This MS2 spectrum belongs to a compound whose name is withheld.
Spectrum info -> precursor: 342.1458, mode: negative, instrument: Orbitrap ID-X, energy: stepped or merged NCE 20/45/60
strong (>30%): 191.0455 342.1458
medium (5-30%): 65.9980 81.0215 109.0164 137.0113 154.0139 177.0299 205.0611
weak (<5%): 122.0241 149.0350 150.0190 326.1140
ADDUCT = [M-H]-
FORMULA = C18H21N3O4
SMILES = COc1cccc(N2CCN(C(=O)c3c[nH]c(=O)cc3OC)CC2)c1
NAME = 4-methoxy-5-[4-(3-methoxyphenyl)piperazine-1-carbonyl]-1,2-dihydropyridin-2-one
